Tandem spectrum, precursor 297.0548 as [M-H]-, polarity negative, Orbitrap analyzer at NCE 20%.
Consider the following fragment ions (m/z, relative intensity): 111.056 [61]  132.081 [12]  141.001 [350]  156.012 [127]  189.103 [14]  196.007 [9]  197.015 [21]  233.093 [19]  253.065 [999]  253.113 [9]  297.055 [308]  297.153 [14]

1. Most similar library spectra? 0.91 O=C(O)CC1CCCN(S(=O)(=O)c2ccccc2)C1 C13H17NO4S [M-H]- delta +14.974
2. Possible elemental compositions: C14H11N4O2P (+0.4 ppm), C12H14N2O5S (-0.9 ppm), C12H11F5O3 (-2.5 ppm); 29 CHNOPSFCl formulas within 5 ppm
3. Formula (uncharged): C12H14N2O5S
4. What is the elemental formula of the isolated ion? C12H13N2O5S-
5. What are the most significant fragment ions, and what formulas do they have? 253.065 C11H13N2O3S-, 156.012 C6H6NO2S-, 141.001 C6H5O2S-, 111.056 C5H7N2O-
6. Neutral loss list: CO2 (carbon dioxide) to 253.065
7. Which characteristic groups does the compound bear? carboxylic acid; amide; sulfonamide; benzene ring
8. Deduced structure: O=C(CNS(=O)(=O)c1ccc(C(=O)O)cc1)NC1CC1
9. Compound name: 4-{[(cyclopropylcarbamoyl)methyl]sulfamoyl}benzoic acid
